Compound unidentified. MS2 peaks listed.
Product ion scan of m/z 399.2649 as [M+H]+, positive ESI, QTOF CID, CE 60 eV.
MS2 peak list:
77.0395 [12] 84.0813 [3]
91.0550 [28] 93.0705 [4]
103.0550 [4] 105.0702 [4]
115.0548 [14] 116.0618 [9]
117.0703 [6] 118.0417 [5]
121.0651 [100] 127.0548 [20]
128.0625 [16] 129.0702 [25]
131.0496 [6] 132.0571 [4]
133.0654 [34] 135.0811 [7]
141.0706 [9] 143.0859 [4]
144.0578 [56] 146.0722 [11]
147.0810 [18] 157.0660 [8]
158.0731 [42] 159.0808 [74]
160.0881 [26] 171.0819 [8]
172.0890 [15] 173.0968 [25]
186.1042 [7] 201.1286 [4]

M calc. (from [M+H]+): 399.2649 - 1.0073 = 398.2576 Da
formula_candidates=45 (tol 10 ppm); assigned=C24H34N2O3; error=+1.7 ppm; rdbe=9
Proposed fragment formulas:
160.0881 C11H12O+, loss of C13H23N2O2
159.0808 C11H11O+, loss of C13H24N2O2
158.0731 C11H10O+, loss of C13H25N2O2
144.0578 C10H8O+, loss of C14H27N2O2
133.0654 C9H9O+, loss of C15H26N2O2
121.0651 C8H9O+, loss of C16H26N2O2
91.0550 C7H7+, loss of C17H28N2O3
Substructures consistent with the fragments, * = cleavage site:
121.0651 *C(=O)C1(*)CC2(CCC2)C1
91.0550 *C1(*)CC2(CCC2)C1
The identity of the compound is CCCC(=O)NC1CCCN(C(=O)C2(c3ccc(OC)cc3)CC3(CCC3)C2)C1, formula C24H34N2O3.
